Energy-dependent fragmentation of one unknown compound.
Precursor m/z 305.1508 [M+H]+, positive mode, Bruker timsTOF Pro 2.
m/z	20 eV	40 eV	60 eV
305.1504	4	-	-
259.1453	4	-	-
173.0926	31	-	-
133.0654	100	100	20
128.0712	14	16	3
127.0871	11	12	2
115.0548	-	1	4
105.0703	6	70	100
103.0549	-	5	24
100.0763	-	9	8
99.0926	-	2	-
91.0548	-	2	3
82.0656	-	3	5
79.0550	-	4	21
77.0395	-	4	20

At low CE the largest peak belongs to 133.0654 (C9H9O+); by high CE, 105.0703 (C8H9+) is largest.
- Annotate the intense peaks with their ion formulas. 173.0926 C7H13N2O3+, 133.0654 C9H9O+, 128.0712 C6H10NO2+, 127.0871 C6H11N2O+, 105.0703 C8H9+, 103.0549 C8H7+, 79.0550 C6H7+, 77.0395 C6H5+
- what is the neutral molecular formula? C16H20N2O4
- Library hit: 1-{[(3,4-dihydro-2H-1-benzopyran-4-yl)carbamoyl]methyl}pyrrolidine-2-carboxylic acid
- Identify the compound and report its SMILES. O=C(CN1CCCC1C(=O)O)NC1CCOc2ccccc21
